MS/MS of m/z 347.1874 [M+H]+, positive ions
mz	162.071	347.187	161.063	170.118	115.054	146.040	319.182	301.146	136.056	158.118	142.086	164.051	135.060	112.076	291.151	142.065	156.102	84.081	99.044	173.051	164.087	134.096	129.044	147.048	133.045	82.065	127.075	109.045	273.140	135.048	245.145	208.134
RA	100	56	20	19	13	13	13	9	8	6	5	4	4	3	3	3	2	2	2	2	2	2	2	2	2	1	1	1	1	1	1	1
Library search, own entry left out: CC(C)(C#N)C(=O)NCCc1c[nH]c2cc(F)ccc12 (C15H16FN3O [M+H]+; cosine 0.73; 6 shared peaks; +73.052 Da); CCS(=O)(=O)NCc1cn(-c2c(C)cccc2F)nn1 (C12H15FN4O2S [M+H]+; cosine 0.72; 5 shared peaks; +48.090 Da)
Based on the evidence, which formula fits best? C18H23FN4O2
Give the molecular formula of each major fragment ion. 301.146 C16H18FN4O+, 170.118 C9H16NO2+, 158.118 C8H16NO2+, 142.086 C7H12NO2+, 112.076 C6H10NO+
Compound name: ETHYL 1-{[1-(4-FLUOROPHENYL)-5-METHYL-1H-1,2,3-TRIAZOL-4-YL]METHYL}PIPERIDINE-4-CARBOXYLATE
SMILES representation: CCOC(=O)C1CCN(Cc2nnn(-c3ccc(F)cc3)c2C)CC1
Instrument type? Orbitrap ID-X
Collision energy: NCE 20/30/60 merged
